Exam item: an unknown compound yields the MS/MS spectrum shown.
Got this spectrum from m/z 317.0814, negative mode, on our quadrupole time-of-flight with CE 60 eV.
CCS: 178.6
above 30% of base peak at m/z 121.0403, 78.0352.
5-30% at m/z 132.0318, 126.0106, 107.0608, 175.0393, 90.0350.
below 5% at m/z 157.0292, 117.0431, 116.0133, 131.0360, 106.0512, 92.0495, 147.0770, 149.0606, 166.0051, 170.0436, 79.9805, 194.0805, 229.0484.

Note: [M-H]- assumed; M = 317.0814 + 1.0073 = 318.0887 Da.
Taking C15H15ClN4O2 from the 76 candidates at 10 ppm (+1.0 ppm error, RDBE 10).
Peak-by-peak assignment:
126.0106 C6H5ClN-, loss of C9H9N3O2
121.0403 C6H5N2O-, loss of C9H9ClN2O
107.0608 C6H7N2-, loss of C9H7ClN2O2
90.0350 C6H4N-, loss of C9H10ClN3O2
78.0352 C5H4N-, loss of C10H10ClN3O2
Explained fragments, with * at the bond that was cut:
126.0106 *Nc1cccc(Cl)c1
121.0403 *c1ccnc(C(N)=O)c1
107.0608 *c1cc(N(*)C)ccn1
90.0350 *Nc1cccc(*)c1
Formula C15H15ClN4O2 - structure CN(CC(=O)Nc1cccc(Cl)c1)c1ccnc(C(N)=O)c1.
